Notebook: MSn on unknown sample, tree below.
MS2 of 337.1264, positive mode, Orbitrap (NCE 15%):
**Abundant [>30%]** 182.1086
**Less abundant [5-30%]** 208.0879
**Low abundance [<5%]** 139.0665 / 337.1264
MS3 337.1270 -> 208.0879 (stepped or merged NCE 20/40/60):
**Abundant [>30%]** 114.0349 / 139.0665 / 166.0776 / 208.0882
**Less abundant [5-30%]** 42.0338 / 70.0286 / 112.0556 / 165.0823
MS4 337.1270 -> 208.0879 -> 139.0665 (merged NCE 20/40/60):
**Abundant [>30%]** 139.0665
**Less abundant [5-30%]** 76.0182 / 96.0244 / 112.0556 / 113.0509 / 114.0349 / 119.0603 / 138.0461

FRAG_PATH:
C16H16F3N4O+ -(C6H5F2N)-> C10H11FN3O+ -(C3H3NO)-> C7H8FN2+
Fragmented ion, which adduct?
[M+H]+
What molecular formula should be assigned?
C16H15F3N4O
Annotation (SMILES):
O=C(Nc1cc(F)cc(F)c1)N1CCN(c2ncccc2F)CC1
